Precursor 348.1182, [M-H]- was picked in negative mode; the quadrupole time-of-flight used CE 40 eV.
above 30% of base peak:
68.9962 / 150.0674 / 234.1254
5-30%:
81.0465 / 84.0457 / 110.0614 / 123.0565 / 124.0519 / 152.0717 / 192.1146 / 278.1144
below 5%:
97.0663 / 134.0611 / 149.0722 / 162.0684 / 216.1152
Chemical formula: C14H18F3N3O4. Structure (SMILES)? Cn1ncc(C(=O)O)c1C(=O)N1CCC(C(C)(O)C(F)(F)F)CC1.
